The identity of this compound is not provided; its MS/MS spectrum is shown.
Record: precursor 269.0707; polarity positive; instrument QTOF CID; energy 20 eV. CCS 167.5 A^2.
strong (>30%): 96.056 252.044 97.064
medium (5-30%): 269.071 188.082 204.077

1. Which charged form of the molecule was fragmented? [M+H]+
2. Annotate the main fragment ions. 252.044 C10H10N3O3S+, 188.082 C10H10N3O+, 96.056 C4H6N3+
3. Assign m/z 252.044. C10H10N3O3S+
4. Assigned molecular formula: C10H12N4O3S
5. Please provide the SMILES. Cn1ncnc1COc1ccc(S(N)(=O)=O)cc1
